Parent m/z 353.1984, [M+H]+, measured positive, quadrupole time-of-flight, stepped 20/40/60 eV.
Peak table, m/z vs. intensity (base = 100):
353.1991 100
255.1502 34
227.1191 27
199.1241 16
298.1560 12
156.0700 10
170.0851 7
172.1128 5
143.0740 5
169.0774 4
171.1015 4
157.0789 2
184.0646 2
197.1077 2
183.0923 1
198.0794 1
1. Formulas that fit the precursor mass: C12H26ClFN8O (+2.6 ppm), C20H24N4O2 (+3.4 ppm), C15H30FN2O4P (-4.5 ppm), C17H25F5N2 (-7.6 ppm), C25H24N2 (-8.0 ppm); 37 CHNOPSFCl formulas within 10 ppm
2. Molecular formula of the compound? C20H24N4O2
3. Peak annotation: 255.1502 C16H19N2O+, 227.1191 C14H15N2O+, 199.1241 C13H15N2+, 172.1128 C12H14N+, 170.0851 C11H10N2+, 169.0774 C11H9N2+, 156.0700 C10H8N2+, 143.0740 C10H9N+
4. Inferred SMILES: CCCc1ccc2nccc(N3CCOC(c4nnc(CC)o4)C3)c2c1
